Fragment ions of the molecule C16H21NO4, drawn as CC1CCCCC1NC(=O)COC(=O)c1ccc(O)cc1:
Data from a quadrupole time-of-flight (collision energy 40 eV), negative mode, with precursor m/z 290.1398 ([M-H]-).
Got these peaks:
170.1189:100 168.1025:9 140.1081:9 137.0250:3 136.0169:8 112.1134:45 92.0269:51 75.0093:2
